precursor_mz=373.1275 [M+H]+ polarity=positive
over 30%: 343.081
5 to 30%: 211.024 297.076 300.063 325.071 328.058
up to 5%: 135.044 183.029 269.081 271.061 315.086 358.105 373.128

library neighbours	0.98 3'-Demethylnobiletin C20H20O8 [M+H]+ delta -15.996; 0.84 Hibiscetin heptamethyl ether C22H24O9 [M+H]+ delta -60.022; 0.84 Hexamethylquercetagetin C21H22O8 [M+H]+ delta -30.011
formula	C20H20O7
fragments	343.081 C18H15O7+; 325.071 C18H13O6+; 315.086 C17H15O6+; 297.076 C17H13O5+
np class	Shikimates and Phenylpropanoids / Flavonoids / Flavones
groups	methoxy, benzene ring
name	Tangeretin
smiles	COc1ccc(-c2cc(=O)c3c(OC)c(OC)c(OC)c(OC)c3o2)cc1
main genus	Citrus
instrument	Orbitrap ID-X
collision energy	NCE 45
